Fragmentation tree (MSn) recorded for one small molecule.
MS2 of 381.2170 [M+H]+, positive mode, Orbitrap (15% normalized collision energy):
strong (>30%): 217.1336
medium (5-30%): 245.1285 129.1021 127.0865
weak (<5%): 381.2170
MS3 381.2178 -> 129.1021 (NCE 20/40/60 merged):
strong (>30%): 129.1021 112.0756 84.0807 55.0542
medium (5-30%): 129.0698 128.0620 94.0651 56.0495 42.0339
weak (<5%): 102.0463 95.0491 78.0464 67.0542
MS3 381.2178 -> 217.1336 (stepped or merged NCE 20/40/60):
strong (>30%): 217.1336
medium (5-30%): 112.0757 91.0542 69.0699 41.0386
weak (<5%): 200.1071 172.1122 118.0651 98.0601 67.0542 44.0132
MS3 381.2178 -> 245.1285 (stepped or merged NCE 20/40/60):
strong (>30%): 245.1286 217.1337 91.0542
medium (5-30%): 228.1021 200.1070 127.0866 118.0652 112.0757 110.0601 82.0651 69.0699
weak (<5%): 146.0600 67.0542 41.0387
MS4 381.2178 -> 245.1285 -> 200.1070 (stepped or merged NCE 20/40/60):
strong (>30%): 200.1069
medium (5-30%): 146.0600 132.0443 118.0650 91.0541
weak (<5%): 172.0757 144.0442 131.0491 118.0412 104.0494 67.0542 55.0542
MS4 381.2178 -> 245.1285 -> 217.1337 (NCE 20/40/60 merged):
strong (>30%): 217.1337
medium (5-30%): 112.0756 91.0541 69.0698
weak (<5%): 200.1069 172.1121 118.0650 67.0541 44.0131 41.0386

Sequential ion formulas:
C23H29N2O3+ -(C17H16O2)-> C6H13N2O+
C23H29N2O3+ -(C10H12O2)-> C13H17N2O+
C23H29N2O3+ -(C9H12O)-> C14H17N2O2+ -(CH3NO)-> C13H14NO+
C23H29N2O3+ -(C9H12O)-> C14H17N2O2+ -(CO)-> C13H17N2O+
1. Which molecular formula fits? C23H28N2O3
2. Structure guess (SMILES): CC(C)c1cccc(OC(C(=O)N2CCC(C(N)=O)CC2)c2ccccc2)c1
